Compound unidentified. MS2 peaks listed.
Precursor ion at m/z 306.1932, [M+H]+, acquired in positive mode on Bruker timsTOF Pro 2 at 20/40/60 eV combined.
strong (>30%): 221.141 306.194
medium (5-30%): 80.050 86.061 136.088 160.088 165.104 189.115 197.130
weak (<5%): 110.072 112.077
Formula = C15H23N5O2
Smiles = COC1CC(c2nc(C3CC3)n[nH]2)N(CC(=O)N2CCC2)C1
